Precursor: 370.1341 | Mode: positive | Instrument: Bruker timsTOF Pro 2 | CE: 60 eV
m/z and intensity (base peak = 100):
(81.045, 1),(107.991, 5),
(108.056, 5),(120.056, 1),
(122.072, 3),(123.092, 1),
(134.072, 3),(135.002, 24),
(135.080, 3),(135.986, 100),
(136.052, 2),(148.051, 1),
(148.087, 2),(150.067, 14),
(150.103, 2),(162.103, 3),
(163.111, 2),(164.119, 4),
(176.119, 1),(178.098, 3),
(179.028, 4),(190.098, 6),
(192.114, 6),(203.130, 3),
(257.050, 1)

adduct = [M+H]+
neutral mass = 369.1259
precursor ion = C18H20N5O2S+
fragments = 150.067 C7H8N3O+, 135.986 C6H2NOS+, 135.002 C6H3N2S+
formula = C18H19N5O2S
rdbe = 12
groups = amide, nitrile, morpholine, pyrrolidine, thiophene, pyrimidine
smiles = N#Cc1ccsc1C(=O)N1CCOC(c2ccnc(N3CCCC3)n2)C1
